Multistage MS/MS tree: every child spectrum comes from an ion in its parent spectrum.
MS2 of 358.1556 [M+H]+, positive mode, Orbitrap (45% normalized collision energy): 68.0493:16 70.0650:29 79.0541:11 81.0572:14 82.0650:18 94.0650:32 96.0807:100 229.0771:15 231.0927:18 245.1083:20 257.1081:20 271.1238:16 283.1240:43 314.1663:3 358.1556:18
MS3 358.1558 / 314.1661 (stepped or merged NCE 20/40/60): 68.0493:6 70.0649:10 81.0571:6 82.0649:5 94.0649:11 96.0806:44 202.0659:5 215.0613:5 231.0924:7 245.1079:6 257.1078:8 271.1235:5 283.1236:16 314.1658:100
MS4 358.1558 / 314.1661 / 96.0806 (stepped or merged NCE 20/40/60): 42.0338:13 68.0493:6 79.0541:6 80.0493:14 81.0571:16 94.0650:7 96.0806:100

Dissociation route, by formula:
C19H21FN3O3+, minus CO2 gives C18H21FN3O+, minus C12H11FN2O gives C6H10N+
Molecular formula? C19H20FN3O3. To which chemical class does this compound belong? Organoheterocyclic compounds > Quinolines and derivatives > Quinoline carboxylic acids. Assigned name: Danofloxacin. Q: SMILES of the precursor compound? CN1CC2CC1CN2c1cc2c(cc1F)c(=O)c(C(=O)O)cn2C1CC1.
